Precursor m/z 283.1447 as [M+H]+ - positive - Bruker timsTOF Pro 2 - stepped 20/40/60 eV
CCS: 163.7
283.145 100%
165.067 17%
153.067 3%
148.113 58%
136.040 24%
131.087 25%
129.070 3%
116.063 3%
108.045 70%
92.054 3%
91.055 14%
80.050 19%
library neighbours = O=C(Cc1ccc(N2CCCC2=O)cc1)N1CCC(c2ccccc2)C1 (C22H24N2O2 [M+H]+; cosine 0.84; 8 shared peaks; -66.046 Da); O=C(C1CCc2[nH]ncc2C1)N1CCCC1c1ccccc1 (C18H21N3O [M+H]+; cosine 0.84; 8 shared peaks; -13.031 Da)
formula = C17H18N2O2
smiles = c1(C(=O)N2CCC(c3ccccc3)C2)nc(C)ccc1O
